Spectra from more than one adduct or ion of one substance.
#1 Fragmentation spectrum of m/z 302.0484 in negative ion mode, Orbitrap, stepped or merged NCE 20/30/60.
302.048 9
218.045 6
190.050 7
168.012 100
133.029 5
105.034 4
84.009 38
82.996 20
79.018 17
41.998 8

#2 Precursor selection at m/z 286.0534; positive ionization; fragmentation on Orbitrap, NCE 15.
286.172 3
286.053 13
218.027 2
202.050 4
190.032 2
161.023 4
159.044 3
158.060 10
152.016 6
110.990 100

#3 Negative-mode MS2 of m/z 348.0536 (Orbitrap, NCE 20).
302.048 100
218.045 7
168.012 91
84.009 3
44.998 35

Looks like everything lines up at 303.0557 from 302.0484 as [M-H]-, 303.0567 from 286.0534 as [M+H-H2O]+, 303.0554 from 348.0536 as [M+HCOO]- neutral.
- Write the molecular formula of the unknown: C15H13NO4S
- Which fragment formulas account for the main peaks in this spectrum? from the [M+H-H2O]+ precursor, 202.050 C11H8NO3+; 161.023 C9H5O3+; 158.060 C10H8NO+; 152.016 C7H6NOS+; 110.990 C5H3OS+
- Canonical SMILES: O=C(NCC(O)c1ccc(-c2ccco2)o1)c1cccs1
